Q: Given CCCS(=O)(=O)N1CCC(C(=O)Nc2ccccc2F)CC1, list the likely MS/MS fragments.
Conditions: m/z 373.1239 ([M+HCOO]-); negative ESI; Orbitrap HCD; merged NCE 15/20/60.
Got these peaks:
(44.9978, 4%)
(63.9622, 20%)
(64.9700, 2%)
(79.9810, 13%)
(107.0171, 17%)
(107.0376, 2%)
(110.0411, 11%)
(122.0281, 28%)
(148.0439, 7%)
(193.0442, 8%)
(201.1036, 11%)
(221.1093, 4%)
(237.0335, 3%)
(305.0214, 9%)
(307.1120, 5%)
(327.1181, 100%)
